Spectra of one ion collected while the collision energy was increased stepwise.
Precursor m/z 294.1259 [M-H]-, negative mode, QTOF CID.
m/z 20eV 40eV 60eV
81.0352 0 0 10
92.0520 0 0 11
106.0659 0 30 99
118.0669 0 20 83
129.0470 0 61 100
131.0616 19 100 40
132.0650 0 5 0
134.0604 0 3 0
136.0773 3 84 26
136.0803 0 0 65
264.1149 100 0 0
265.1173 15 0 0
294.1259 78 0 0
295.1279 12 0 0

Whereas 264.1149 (C16H14N3O-) is the most intense fragment under gentle conditions, 129.0470 (C8H5N2-) prevails under harsh ones.
{"fragments": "264.1149 C16H14N3O-; 136.0773 C8H10NO-; 131.0616 C8H7N2-; 129.0470 C8H5N2-; 118.0669 C8H8N-; 106.0659 C7H8N-; 92.0520 C6H6N-", "formula": "C17H17N3O2", "smiles": "O=C(Cc1c[nH]c2ncccc12)Nc1ccc(CCO)cc1", "name": "N-[4-(2-hydroxyethyl)phenyl]-2-{1H-pyrrolo[2,3-b]pyridin-3-yl}acetamide"}
